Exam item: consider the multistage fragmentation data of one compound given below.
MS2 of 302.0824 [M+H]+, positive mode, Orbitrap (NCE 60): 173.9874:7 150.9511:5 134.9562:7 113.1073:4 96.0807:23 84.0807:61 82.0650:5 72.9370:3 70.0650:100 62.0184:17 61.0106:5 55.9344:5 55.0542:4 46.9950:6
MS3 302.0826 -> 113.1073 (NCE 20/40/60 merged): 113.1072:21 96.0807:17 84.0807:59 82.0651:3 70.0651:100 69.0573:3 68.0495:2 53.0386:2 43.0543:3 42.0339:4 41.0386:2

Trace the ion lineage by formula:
C13H18Cl2N3O+ -(C7H5Cl2NO)-> C6H13N2+
Which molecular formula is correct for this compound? C13H17Cl2N3O. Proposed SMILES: NCC1CCN(CC(=O)Nc2cc(Cl)ccc2Cl)C1.
